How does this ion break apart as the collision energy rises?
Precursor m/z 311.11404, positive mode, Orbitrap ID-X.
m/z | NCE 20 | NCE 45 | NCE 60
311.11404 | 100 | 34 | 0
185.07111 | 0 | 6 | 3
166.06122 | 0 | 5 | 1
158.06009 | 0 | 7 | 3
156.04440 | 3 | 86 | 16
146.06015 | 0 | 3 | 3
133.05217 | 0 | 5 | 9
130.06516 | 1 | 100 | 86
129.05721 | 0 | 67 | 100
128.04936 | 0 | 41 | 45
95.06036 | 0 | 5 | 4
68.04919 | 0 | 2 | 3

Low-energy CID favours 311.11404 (C16H15N4O3+), whereas high-energy CID favours 129.05721 (C9H7N+).
{"adduct": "[M+H]+", "fragments": "156.04440 C10H6NO+; 130.06516 C9H8N+; 129.05721 C9H7N+; 128.04936 C9H6N+", "formula": "C16H14N4O3", "smiles": "O=C1NC(=O)N2CCN(C(=O)c3ccnc4ccccc34)CC12"}
